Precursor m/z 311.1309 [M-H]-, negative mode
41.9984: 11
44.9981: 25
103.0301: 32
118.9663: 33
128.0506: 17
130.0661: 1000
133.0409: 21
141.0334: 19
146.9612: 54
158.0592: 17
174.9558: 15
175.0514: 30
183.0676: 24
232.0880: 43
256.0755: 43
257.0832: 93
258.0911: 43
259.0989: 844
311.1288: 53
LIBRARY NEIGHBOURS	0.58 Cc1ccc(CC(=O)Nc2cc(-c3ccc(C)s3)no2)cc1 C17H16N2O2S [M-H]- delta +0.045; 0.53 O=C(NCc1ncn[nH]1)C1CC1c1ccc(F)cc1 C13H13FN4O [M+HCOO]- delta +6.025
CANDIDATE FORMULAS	C9H18F6N4O (-1.0 ppm), C17H17FN4O (-1.5 ppm), C20H16N4 (+2.2 ppm), C13H26Cl2N2O2 (+3.3 ppm), C16H24O4S (-4.3 ppm); 19 CHNOPSFCl formulas within 5 ppm
FORMULA	C17H17FN4O
SMILES	COC(C)(CNc1ncnc2ncccc12)c1ccccc1F
INSTRUMENT	Orbitrap ID-X, MSn scans merged into one pseudo-MS2
COLLISION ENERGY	merged NCE 20/30/40/60
